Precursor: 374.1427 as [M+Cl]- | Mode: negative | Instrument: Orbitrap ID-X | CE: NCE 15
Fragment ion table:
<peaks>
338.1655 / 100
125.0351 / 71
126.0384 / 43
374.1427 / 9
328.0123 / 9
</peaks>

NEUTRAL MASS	339.1729
PRECURSOR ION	C15H25ClN5O2S-
FRAGMENTS	338.1655 C15H24N5O2S-, 126.0384 C6H8NS-
NEUTRAL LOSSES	ClH (hydrogen chloride) to 338.1655
FORMULA	C15H25N5O2S
RDBE	6
GROUPS	sulfonamide; piperidine; pyrrolidine
SMILES	Cc1nc(C2CN(S(=O)(=O)N3CCCCC3)CC2C2CC2)n[nH]1
